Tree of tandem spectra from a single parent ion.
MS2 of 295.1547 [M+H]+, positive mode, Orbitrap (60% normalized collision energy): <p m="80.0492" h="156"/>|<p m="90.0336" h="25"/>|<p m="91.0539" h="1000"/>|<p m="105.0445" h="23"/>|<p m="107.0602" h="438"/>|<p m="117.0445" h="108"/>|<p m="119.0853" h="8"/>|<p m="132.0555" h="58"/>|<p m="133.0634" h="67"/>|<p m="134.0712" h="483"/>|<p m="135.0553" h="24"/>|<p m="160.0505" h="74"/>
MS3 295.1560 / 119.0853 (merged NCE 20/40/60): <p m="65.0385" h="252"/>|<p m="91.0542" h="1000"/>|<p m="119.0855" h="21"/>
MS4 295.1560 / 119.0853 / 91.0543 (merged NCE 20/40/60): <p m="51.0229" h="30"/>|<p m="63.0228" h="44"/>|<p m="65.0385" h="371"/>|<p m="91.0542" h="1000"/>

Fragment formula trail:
C17H19N4O+, minus C8H8N4O gives C9H11+, minus C2H4 gives C7H7+
Determine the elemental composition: C17H18N4O. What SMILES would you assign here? CC(CNC(=O)Nc1ccc2[nH]ncc2c1)c1ccccc1.
